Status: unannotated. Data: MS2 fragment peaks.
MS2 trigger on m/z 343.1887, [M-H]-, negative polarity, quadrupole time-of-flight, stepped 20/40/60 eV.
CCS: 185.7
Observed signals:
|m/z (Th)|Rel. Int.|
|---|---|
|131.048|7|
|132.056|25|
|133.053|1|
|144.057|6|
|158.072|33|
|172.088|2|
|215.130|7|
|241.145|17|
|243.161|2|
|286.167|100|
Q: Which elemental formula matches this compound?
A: C17H24N6O2
Q: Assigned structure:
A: c12ccccc1[nH]c(N1CCCN(C(C)C(=O)NC(=O)NC)CC1)n2
